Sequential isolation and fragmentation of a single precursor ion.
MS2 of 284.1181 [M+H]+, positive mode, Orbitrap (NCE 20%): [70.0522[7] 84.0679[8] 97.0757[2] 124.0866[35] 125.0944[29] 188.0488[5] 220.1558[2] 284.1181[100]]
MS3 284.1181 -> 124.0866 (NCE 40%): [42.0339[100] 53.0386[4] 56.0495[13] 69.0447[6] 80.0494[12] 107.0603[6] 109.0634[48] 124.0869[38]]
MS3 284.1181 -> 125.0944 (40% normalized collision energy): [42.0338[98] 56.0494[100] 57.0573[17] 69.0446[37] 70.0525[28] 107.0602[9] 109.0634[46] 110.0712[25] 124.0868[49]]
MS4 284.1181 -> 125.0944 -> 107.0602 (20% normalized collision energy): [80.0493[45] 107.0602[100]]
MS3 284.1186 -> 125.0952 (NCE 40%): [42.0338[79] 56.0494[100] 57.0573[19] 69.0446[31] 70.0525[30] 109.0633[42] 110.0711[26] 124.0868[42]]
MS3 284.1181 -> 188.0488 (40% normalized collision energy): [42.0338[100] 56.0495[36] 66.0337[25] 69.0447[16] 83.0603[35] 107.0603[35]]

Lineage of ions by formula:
C11H18N5O2S+ -(C5H8N2O2S)-> C6H10N3+
C11H18N5O2S+ -(C5H7N2O2S)-> C6H11N3+ -(H4N)-> C6H7N2+
C11H18N5O2S+ -(C5H8N2)-> C6H10N3O2S+
FORMULA	C11H17N5O2S
SMILES	CCc1nn(C)cc1NS(=O)(=O)c1c(C)cnn1C
